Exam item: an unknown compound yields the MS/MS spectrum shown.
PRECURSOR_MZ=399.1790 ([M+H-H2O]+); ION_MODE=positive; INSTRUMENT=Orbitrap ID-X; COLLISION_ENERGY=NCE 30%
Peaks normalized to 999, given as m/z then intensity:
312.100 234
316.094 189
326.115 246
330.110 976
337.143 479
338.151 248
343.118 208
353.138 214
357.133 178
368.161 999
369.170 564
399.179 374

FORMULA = C23H28O7
SMILES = COc1cc2c(c(OC)c1OC)-c1c(cc3c(c1OC)OCO3)CC(C)C(C)(O)C2
NAME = Besigomsin
